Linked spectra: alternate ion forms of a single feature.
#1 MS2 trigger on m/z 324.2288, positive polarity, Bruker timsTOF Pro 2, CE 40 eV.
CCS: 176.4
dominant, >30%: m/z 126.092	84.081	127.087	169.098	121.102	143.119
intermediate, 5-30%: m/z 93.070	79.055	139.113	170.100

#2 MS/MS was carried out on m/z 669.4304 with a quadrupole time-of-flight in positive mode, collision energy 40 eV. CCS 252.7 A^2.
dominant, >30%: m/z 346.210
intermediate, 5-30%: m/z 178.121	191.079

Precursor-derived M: 323.2215 from 324.2288 as [M+H]+; 323.2206 from 669.4304 as [2M+Na]+.
Elemental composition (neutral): C17H29N3O3. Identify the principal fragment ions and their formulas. from the [2M+Na]+ precursor, 346.210 C17H29N3NaO3+, 191.079 C8H12N2NaO2+, 178.121 C9H17NNaO+. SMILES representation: CC(=O)N1CCC(NC(=O)NC2(CO)CC3CCC2CC3)CC1.
